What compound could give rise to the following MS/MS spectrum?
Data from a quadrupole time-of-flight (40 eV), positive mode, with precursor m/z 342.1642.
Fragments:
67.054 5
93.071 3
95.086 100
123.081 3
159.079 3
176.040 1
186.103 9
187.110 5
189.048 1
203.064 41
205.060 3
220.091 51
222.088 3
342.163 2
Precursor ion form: [M+H]+. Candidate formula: C19H23N3OS. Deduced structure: O=C(NCCCc1nc(-c2ccncc2)cs1)C1CC2CCC1C2. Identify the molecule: N-{3-[4-(pyridin-4-yl)-1,3-thiazol-2-yl]propyl}bicyclo[2.2.1]heptane-2-carboxamide.
